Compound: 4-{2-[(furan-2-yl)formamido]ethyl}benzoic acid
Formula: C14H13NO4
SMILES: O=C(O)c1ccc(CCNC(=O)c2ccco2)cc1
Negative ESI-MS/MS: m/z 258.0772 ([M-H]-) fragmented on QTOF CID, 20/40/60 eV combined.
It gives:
66.0347 | 3%
110.0250 | 100%
123.0330 | 5%
135.0455 | 8%
172.0762 | 5%
186.0926 | 2%
214.0876 | 22%
258.0777 | 79%
Ion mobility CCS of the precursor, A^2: 167.5
